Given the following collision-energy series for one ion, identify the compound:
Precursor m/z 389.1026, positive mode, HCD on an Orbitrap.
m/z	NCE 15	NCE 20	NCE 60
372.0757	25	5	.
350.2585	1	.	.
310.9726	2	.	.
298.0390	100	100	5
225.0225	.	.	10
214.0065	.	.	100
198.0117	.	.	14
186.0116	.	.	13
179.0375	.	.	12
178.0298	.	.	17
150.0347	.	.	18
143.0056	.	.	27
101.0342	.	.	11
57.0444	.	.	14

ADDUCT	[M+NH4]+
FORMULA	C15H15ClFN3O5
SMILES	CCOC(=O)C(C)Oc1cc(-n2c(=O)cnn(C)c2=O)c(F)cc1Cl
